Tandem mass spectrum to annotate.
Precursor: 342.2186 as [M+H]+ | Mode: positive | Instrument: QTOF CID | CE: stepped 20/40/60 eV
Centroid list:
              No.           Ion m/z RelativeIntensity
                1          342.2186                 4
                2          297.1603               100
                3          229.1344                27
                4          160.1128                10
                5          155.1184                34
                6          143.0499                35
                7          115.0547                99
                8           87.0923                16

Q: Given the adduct [M+H]+, what is the neutral mass? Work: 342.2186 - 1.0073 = 341.2113 Da.
For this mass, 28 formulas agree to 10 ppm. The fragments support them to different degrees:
C11H29FN7O2P +2.6 ppm, 97%
C20H27N3O2 +2.9 ppm, 100%
C15H28ClN7 +5.4 ppm, 59%
C13H24FN9O +7.4 ppm, 89%
C20H27N3O2 is favoured by the fragmentation data (+2.9 ppm; RDBE 9).
Observed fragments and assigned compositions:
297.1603 C18H21N2O2+, loss of dimethylamine or ethylamine (C2H7N)
229.1344 C14H17N2O+, loss of C6H11NO
160.1128 C11H14N+, loss of C9H14N2O2
155.1184 C8H15N2O+, loss of C12H13NO
143.0499 C10H7O+, loss of C10H21N3O
115.0547 C9H7+, loss of C11H21N3O2
87.0923 C4H11N2+, loss of C16H17NO2
Compound: 1-(4-cyclopropanecarbonylpiperazine-1-carbonyl)-N,N-dimethyl-2,3-dihydro-1H-inden-1-amine. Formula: C20H27N3O2. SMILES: c12ccccc1CCC2(C(=O)N1CCN(C(=O)C2CC2)CC1)N(C)C.
